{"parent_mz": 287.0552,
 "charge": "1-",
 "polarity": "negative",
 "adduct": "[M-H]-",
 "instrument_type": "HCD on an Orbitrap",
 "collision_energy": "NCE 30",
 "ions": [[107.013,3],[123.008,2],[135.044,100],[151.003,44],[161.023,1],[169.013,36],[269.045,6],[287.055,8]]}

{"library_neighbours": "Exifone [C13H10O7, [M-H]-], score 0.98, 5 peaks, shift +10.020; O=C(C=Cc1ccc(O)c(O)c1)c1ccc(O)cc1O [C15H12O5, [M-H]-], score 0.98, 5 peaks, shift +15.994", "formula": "C15H12O6", "precursor_ion": "C15H11O6-", "fragments": "269.045 C15H9O5-; 151.003 C7H3O4-; 135.044 C8H7O2-", "neutral_losses": "H2O (water) to 269.045", "class": "Chalcones and dihydrochalcones", "np_class": "Shikimates and Phenylpropanoids > Flavonoids", "smiles": "c1cc(C=CC(=O)c2ccc(O)c(O)c2O)cc(O)c1O", "name": "Okanin", "reported_from": "Cacia confusa, Acacia confusa and others"}
